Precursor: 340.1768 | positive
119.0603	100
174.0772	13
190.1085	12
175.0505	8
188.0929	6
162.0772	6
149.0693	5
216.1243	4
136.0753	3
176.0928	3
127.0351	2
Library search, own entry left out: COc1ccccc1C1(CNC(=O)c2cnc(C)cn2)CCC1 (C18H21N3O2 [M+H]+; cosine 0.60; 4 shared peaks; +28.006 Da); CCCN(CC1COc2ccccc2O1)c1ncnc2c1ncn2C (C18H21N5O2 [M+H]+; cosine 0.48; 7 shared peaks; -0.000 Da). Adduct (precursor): [M+H]+. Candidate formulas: C18H21N5O2 (0.0 ppm), C13H24F3N5S (-2.7 ppm), C12H27Cl2N7 (-2.9 ppm); 17 CHNOPSFCl formulas within 5 ppm. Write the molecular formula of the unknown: C18H21N5O2. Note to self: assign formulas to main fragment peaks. 175.0505 C9H7N2O2+; 136.0753 C8H10NO+; 119.0603 C7H7N2+. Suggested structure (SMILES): Cn1cc(-c2ccc(C(=O)N3CCC(c4ccnn4C)CC3)o2)cn1. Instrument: Orbitrap ID-X. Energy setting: NCE 60.
